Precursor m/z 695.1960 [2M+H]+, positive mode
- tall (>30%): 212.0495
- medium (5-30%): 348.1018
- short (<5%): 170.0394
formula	C16H17N3O4S
precursor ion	C32H35N6O8S2+
smiles	COc1ccc2c(c1)OCCN(C(=O)c1csc(NC(C)=O)n1)C2
instrument	Bruker timsTOF Pro 2
collision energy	40 eV
ccs	232.1
